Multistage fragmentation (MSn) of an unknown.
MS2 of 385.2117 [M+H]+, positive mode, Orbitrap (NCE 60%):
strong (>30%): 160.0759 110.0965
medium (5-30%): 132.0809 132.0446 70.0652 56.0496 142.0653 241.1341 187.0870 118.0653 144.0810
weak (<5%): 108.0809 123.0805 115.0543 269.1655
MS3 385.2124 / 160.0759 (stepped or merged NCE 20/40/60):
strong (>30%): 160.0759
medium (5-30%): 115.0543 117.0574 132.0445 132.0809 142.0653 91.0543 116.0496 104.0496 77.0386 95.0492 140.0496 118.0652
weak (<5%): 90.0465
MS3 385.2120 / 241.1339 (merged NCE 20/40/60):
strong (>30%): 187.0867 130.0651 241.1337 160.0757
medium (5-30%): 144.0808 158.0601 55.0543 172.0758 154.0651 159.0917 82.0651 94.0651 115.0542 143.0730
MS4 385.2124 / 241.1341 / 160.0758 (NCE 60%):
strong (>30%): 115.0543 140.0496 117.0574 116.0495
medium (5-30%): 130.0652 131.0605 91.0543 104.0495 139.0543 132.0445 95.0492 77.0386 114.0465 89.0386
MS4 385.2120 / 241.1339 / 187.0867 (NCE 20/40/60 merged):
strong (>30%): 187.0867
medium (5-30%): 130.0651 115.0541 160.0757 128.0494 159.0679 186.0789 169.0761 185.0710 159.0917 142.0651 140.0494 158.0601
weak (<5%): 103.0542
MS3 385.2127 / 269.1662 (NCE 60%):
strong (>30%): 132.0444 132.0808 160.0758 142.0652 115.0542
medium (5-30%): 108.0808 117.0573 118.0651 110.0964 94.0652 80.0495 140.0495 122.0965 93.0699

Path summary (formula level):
C22H29N2O4+, minus C12H19NO3 gives C10H10NO+
C22H29N2O4+, minus C7H12O3 gives C15H17N2O+, minus C5H7N gives C10H10NO+
C22H29N2O4+, minus C7H12O3 gives C15H17N2O+, minus C4H6 gives C11H11N2O+
C22H29N2O4+, minus C5H8O3 gives C17H21N2O+
{"formula": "C22H28N2O4", "smiles": "CCC1CN2CCC3(C(=O)Nc4ccccc43)C2CC1C(=COC)C(=O)OC"}
